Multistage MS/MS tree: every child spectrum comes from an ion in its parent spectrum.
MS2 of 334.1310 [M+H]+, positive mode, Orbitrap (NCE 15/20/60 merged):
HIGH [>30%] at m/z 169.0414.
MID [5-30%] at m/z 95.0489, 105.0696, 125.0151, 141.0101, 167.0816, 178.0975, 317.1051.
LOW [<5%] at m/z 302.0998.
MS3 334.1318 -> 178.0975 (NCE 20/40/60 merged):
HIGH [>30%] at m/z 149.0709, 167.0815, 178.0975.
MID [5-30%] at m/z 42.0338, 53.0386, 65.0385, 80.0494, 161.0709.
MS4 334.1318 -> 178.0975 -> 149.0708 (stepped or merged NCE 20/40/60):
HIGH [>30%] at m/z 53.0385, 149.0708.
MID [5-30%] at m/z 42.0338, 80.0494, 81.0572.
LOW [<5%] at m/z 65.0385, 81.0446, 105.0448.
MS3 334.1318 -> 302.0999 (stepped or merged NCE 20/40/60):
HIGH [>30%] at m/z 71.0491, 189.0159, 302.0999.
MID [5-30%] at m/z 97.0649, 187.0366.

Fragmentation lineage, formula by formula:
C17H21ClN3O2+ -(C8H9ClO)-> C9H12N3O+ -(CH3N)-> C8H9N2O+
Identify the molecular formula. C17H20ClN3O2. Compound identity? N-[(4-chloro-2-ethoxyphenyl)methyl]-5-cyclopropyl-1-methyl-1H-pyrazole-3-carboxamide. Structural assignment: CCOc1cc(Cl)ccc1CNC(=O)c1cc(C2CC2)n(C)n1.
